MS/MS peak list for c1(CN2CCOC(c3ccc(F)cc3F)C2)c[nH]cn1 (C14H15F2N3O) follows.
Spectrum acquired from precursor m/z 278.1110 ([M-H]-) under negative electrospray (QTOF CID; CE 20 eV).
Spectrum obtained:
**abundant (over 30%)** 178.0674 258.1053 278.1109
**less abundant (5 to 30%)** 84.0459 198.0733
**low abundance (up to 5%)** 113.0209 134.0427 136.0894 148.0555 148.0579 150.0348 175.0673 187.0683
CCS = 164.2
